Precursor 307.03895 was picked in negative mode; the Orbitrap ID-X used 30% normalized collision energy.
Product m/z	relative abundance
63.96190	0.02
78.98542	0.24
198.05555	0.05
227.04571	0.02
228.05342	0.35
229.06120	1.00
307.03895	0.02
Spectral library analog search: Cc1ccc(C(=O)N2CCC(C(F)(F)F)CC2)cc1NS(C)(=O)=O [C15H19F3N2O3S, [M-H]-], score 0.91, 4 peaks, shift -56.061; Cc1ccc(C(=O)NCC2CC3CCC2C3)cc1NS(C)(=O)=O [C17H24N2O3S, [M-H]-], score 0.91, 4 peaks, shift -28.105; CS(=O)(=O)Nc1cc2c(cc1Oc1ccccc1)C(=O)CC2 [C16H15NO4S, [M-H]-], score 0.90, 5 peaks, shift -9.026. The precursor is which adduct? [M-H]-. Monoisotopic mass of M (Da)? 308.0467. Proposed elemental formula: C13H12N2O5S. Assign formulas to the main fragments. 229.06120 C12H9N2O3-, 228.05342 C12H8N2O3-, 198.05555 C12H8NO2-, 78.98542 CH3O2S-. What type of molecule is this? Benzene and substituted derivatives / Diphenylethers. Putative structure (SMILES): O=[N+]([O-])c1ccc(NS(C)(=O)=O)c(Oc2ccccc2)c1. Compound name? nimesulide.
